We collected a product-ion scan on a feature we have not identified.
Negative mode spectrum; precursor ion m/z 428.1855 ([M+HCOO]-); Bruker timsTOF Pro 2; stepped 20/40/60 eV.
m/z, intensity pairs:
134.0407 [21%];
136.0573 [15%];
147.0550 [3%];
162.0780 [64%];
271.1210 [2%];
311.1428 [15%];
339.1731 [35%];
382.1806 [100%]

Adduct [M+HCOO]- -> M = 428.1855 - 44.9982 = 383.1873 Da
Searched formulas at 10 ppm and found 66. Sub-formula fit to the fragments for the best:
C19H22FN7O +0.8 ppm, 100%
C18H29N3O4S -1.5 ppm, 100%
C18H26FN3O5 +4.3 ppm, 100%
C19H25N7S -5.0 ppm, 100%
C14H25N9O2S +5.5 ppm, 100%
C19H22FN7O and C19H25N7S explain the fragments about equally well. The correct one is C19H22FN7O (+0.8 ppm, RDBE 12).
Assigned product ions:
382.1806 C19H21FN7O-, loss of formic acid from the adduct (CH2O2)
339.1731 C18H20FN6-, loss of C2H3NO3
311.1428 C16H16FN6-, loss of C4H7NO3
162.0780 C7H8N5-, loss of C13H15FN2O3
134.0407 C8H5FN-, loss of C12H18N6O3
These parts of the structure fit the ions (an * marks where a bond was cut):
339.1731 *C(c1ccc(F)cc1)N1CCN(c2nc(C)nc3c2cnn3C)CC1
162.0780 *N(*)c1nc(C)nc2c1cnn2C
Name: 2-(4-{1,6-dimethyl-1H-pyrazolo[3,4-d]pyrimidin-4-yl}piperazin-1-yl)-2-(4-fluorophenyl)acetamide; Formula: C19H22FN7O; SMILES: Cc1nc(N2CCN(C(C(N)=O)c3ccc(F)cc3)CC2)c2cnn(C)c2n1
